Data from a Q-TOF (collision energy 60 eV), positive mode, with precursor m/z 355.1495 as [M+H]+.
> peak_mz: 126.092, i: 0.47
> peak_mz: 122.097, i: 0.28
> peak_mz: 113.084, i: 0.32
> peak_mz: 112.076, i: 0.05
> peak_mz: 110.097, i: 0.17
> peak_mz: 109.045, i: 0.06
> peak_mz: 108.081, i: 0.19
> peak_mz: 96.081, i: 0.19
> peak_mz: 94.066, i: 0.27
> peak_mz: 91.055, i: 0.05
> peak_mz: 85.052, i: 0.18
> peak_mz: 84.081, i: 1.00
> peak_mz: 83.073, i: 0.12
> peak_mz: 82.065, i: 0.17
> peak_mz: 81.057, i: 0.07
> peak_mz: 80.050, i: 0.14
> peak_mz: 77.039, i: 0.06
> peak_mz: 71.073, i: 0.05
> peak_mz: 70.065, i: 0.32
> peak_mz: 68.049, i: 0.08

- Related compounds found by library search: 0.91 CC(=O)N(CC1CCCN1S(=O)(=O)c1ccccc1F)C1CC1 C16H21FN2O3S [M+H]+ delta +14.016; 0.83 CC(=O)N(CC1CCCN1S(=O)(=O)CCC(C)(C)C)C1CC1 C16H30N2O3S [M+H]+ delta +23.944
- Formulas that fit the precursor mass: C17H23FN2O3S (+2.5 ppm), C9H22ClF3N6O3 (+8.0 ppm), C8H22F3N6O4P (+8.5 ppm); 75 CHNOPSFCl formulas within 10 ppm
- Which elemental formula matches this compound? C17H23FN2O3S
- Which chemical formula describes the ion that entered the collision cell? C17H24FN2O3S+
- Notes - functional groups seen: amide, sulfonamide, benzene ring, pyrrolidine, aryl fluoride
- Structure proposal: CC(=O)N(CC1CCCN1S(=O)(=O)c1ccc(C)cc1F)C1CC1
